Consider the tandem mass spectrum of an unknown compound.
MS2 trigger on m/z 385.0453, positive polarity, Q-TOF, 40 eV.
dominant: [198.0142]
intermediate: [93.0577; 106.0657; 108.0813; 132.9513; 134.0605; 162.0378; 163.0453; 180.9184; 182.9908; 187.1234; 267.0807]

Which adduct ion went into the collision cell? [M+H]+
What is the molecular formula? C16H17ClN2O3S2
Structure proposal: CN(C(=O)C1CCN(S(=O)(=O)c2sccc2Cl)C1)c1ccccc1
